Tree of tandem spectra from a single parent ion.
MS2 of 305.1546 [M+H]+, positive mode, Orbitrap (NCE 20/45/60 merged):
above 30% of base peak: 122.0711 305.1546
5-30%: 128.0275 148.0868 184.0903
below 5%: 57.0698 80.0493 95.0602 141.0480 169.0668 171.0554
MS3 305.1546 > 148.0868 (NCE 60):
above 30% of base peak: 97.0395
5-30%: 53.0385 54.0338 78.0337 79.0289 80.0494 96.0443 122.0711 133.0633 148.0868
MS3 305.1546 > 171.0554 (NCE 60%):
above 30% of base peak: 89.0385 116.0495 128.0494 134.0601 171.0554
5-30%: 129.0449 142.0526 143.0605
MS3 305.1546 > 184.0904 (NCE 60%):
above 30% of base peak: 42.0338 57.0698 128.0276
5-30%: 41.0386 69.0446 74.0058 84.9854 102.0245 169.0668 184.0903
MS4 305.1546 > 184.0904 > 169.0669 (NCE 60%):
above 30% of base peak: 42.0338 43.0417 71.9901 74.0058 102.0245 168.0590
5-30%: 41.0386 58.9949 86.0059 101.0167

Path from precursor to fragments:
C14H21N6S+ -(C6H11N3S)-> C8H10N3+
C14H21N6S+ -(C6H7N3)-> C8H14N3S+ -(CH3)-> C7H11N3S+
{"formula": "C14H20N6S", "smiles": "s1c(N2CCN(c3ncccn3)CC2)nnc1C(C)(C)C", "name": "2-[4-(5-tert-butyl-1,3,4-thiadiazol-2-yl)piperazin-1-yl]pyrimidine"}
